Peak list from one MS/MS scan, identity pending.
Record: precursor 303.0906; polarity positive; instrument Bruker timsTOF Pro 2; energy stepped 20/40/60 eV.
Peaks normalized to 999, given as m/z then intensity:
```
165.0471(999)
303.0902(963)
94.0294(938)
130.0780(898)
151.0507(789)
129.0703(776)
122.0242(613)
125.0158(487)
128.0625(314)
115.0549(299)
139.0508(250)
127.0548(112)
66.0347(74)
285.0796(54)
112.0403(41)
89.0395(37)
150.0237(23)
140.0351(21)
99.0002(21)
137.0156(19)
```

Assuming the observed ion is [M+H]+, M is 303.0906 - 1.0073 = 302.0833 Da.
Of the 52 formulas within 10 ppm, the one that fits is C16H15ClN2O2 (+3.7 ppm, RDBE 10).
Fragment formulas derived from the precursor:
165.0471 C10H10Cl+, loss of C6H6N2O2
151.0507 C7H7N2O2+, loss of C9H9Cl
130.0780 C10H10+, loss of C6H6ClN2O2
129.0703 C10H9+, loss of C6H7ClN2O2
94.0294 C5H4NO+, loss of C11H12ClNO
Fragments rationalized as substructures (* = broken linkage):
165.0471 *CCCC(*)c1ccccc1Cl
151.0507 *CN(*)C(=O)c1cccc(=O)[nH]1
94.0294 *c1cccc(=O)[nH]1
Conclusion: 6-[2-(2-chlorophenyl)pyrrolidine-1-carbonyl]-1,2-dihydropyridin-2-one, C16H15ClN2O2, c1(C2CCCN2C(=O)c2cccc(=O)[nH]2)ccccc1Cl.
